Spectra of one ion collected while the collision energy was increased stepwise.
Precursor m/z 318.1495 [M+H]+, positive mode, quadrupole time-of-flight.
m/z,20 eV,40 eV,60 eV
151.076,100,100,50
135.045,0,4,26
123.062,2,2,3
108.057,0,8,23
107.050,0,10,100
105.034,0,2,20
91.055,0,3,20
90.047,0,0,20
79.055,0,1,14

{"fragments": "108.057 C7H8O+, 107.050 C7H7O+, 90.047 C7H6+, 79.055 C6H7+", "formula": "C18H20FNO3", "smiles": "COc1ccc(CNC(=O)CCc2ccccc2F)cc1OC"}
